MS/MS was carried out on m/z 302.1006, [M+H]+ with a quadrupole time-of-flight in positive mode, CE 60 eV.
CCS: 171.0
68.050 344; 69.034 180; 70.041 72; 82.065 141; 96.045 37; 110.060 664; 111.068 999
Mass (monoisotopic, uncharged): 301.0926
Write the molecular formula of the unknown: C14H14F3NO3
Can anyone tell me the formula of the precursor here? C14H15F3NO3+
In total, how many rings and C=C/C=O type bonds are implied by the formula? 7
Compound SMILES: Cc1nc(COc2ccc(OCC(F)(F)F)cc2)oc1C
Name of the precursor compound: 4,5-dimethyl-2-{[4-(2,2,2-trifluoroethoxy)phenoxy]methyl}-1,3-oxazole
